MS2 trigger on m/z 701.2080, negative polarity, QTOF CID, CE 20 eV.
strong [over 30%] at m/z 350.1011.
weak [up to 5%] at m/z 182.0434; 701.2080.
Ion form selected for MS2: [2M-H]-. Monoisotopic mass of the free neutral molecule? 351.1082. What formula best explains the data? C18H16F3NO3. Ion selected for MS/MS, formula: C36H31F6N2O6-. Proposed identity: (3S,4S)-1-[2-(naphthalen-1-yl)acetyl]-4-(trifluoromethyl)pyrrolidine-3-carboxylic acid. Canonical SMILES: O=C(O)C1CN(C(=O)Cc2cccc3ccccc23)CC1C(F)(F)F.
